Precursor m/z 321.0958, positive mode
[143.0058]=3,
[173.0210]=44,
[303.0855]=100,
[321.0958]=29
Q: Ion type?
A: [M+H]+
Q: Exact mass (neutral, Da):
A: 320.0885
Q: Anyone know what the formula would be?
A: C15H11F3N4O
Q: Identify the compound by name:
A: N-{2-METHYL-[1,2,4]TRIAZOLO[1,5-A]PYRIDIN-8-YL}-3-(TRIFLUOROMETHYL)BENZAMIDE
Q: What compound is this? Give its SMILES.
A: Cc1nc2c(NC(=O)c3cccc(C(F)(F)F)c3)cccn2n1
Q: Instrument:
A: Orbitrap ID-X
Q: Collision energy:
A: NCE 30
